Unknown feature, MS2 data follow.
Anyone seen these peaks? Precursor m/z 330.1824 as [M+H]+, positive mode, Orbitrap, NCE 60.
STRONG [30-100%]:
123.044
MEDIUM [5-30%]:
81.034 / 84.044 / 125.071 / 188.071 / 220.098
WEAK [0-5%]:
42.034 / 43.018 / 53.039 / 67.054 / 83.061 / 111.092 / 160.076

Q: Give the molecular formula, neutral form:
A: C18H23N3O3
Q: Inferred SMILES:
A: Cc1cc(OC2CCN(C(=O)c3cc(C)oc3C)CC2)nc(C)n1
